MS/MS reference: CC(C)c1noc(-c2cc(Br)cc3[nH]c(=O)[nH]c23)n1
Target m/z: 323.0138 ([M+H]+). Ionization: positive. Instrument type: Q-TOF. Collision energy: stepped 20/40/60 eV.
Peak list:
# +++ >30%
182.956 [C6H4BrN2+] / 210.951 [C7H4BrN2O+] / 238.946 / 323.015 [C12H12BrN4O2+]
# ++ 5-30%
103.029 [C6H3N2+]
CCS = 162.6
